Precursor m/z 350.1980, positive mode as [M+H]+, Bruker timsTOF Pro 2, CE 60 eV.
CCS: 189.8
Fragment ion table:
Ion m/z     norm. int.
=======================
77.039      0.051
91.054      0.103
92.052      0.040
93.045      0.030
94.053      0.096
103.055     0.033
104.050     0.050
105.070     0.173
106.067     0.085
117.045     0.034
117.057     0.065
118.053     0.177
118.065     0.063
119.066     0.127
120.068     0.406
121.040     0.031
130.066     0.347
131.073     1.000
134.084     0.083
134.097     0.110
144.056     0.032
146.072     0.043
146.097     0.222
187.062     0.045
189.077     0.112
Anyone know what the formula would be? C20H23N5O. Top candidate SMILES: CC(C)c1noc(-c2ccnc(N3CCN(C)c4ccccc4C3)c2)n1.
